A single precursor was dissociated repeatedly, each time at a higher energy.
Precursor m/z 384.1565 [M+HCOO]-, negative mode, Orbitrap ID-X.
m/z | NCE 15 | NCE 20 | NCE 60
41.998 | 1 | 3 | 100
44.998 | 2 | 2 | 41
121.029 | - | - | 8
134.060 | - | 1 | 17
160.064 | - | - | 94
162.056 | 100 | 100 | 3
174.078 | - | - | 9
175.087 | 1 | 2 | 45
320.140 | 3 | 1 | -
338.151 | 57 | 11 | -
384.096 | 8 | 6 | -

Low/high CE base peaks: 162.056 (C9H8NO2-) / 41.998 (CNO-).
Molecular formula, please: C19H21N3O3
What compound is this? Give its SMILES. CN1C(=O)CCc2cc(NC(=O)NCC(O)c3ccccc3)ccc21
